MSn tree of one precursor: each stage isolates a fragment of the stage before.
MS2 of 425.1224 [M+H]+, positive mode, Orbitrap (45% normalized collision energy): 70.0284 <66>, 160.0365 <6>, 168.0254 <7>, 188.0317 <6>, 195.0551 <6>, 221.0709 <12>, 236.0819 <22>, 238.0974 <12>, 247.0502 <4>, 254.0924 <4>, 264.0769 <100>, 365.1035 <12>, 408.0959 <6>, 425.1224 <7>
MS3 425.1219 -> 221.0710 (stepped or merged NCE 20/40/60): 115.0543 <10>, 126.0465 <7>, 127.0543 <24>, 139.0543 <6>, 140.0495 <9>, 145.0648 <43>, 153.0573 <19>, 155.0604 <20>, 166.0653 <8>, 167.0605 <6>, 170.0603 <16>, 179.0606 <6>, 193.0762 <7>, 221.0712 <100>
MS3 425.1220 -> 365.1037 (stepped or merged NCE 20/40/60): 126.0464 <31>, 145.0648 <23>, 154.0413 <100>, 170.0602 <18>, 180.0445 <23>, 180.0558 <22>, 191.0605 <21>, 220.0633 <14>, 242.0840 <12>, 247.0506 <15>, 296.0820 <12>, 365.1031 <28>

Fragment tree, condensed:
C22H16F3N4O2+ -(C8H7F3N2O)-> C14H9N2O+
C22H16F3N4O2+ -(F3H3)-> C22H13N4O2+
Which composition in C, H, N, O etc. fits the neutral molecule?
C22H15F3N4O2
Can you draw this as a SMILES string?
Nc1nccc(Oc2ccc3c(C(=O)Nc4cccc(C(F)(F)F)c4)cccc3c2)n1
